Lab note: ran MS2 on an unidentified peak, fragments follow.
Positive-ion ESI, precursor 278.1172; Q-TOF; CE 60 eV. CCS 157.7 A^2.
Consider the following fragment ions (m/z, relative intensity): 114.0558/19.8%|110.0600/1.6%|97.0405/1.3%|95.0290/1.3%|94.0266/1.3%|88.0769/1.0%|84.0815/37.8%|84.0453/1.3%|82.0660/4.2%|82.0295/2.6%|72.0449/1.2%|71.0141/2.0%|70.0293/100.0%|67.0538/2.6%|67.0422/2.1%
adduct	[M+H]+
neutral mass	277.1096
formula	C10H19N3O4S
rdbe	3
groups	sulfonamide; urea; piperidine; morpholine
name	1-(morpholine-4-carbonyl)piperidine-3-sulfonamide
smiles	NS(=O)(=O)C1CCCN(C(=O)N2CCOCC2)C1
